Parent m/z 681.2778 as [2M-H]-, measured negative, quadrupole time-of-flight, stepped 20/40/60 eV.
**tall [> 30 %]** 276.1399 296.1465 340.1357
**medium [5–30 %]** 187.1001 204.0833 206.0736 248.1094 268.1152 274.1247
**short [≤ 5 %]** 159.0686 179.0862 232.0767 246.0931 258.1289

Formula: C20H20FNO3
Smiles: O=C(O)Cc1cccc(C(=O)N(Cc2ccccc2F)C2CCC2)c1
Name: 2-(3-{cyclobutyl[(2-fluorophenyl)methyl]carbamoyl}phenyl)acetic acid
